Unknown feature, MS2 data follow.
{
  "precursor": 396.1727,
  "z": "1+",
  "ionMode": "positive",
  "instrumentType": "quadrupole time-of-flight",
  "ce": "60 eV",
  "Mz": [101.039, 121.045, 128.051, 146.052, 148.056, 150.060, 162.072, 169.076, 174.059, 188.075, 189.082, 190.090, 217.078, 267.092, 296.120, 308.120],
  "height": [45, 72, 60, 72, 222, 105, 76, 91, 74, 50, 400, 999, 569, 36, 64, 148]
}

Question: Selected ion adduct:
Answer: [M+H]+
Question: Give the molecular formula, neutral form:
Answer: C22H22FN3O3
Question: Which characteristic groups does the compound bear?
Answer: amide; benzene ring; pyrazole; aryl fluoride
Question: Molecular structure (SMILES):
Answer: Cc1cc(C)n(-c2ccc(C(=O)Nc3ccccc3OC3CCOC3)cc2F)n1
